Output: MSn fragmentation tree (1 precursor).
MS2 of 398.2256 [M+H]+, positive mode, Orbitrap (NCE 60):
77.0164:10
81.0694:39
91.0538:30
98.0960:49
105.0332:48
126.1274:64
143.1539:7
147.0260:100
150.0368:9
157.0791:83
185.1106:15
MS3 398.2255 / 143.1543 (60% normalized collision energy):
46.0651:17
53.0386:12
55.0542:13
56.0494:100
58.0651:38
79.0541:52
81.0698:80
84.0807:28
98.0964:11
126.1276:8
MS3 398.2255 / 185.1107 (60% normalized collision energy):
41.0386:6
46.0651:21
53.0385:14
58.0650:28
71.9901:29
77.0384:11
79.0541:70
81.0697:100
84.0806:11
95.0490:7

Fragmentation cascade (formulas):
C23H32N3OS+, minus C15H13NOS gives C8H19N2+
C23H32N3OS+, minus C14H15NO gives C9H17N2S+
FORMULA: C23H31N3OS
SMILES: CN(C)C1CCCCC1NC(=S)NC(c1ccccc1)C(O)c1ccccc1
